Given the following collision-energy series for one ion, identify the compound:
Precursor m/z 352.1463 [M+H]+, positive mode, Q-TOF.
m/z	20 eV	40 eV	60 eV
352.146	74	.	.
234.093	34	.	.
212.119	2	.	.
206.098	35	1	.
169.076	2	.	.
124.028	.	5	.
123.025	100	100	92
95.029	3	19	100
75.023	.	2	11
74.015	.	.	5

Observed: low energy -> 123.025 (C7H4FO+) base peak; high energy -> 95.029 (C6H4F+) base peak.
Formula: C20H18FN3O2
Smiles: N#Cc1ccc(NC(=O)C2CCN(C(=O)c3ccc(F)cc3)CC2)cc1
